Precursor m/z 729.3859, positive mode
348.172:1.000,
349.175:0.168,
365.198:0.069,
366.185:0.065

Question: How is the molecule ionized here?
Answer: [2M+H]+
Question: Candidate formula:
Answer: C21H24N4O2
Question: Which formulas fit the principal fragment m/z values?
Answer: 365.198 C21H25N4O2+, 348.172 C21H22N3O2+
Question: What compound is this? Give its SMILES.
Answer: NC(=O)c1ccn(-c2ccc(NC(=O)C3C4CC5CC(C4)CC3C5)cc2)n1
Question: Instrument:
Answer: Bruker timsTOF Pro 2
Question: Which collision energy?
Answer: 60 eV
Question: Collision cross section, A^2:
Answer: 282.5
